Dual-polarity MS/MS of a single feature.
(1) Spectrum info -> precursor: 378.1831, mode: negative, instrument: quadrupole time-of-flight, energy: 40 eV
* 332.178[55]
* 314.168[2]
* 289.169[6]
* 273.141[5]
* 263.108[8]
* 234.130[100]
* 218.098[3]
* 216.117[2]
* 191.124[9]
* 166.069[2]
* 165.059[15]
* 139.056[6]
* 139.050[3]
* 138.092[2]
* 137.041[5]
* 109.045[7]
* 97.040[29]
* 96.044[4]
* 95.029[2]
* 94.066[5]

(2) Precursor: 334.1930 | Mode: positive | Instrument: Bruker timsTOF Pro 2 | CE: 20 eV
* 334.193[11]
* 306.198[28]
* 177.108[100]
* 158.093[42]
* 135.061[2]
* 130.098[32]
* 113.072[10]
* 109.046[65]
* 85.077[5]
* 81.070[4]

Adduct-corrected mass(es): 333.1849 from 378.1831 as [M+HCOO]-; 333.1857 from 334.1930 as [M+H]+.
- Neutral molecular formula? C18H24FN3O2
- Determine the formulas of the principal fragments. from the [M+HCOO]- precursor, 332.178 C18H23FN3O2-, 234.130 C14H17FNO-, 137.041 C8H6FO-, 109.045 C7H6F-, 97.040 C4H5N2O-
- Resolved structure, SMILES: O=C1CN(CC(=O)NC(c2ccc(F)cc2)C2CCCC2)CCN1
